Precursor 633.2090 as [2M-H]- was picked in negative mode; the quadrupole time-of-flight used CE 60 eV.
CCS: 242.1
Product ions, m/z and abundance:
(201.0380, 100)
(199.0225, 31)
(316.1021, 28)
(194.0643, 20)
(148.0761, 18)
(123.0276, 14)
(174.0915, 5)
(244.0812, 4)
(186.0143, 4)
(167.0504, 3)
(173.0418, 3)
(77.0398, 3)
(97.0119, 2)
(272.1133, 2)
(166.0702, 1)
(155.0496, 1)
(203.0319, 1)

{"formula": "C17H19NO3S", "fragments": "316.1021 C17H18NO3S-, 244.0812 C14H14NOS-, 194.0643 C10H12NOS-, 174.0915 C11H12NO-, 148.0761 C9H10NO-, 123.0276 C7H7S-", "smiles": "c1(C(=O)N(CC)C(C)Cc2ccsc2)cccc(C(=O)O)c1"}
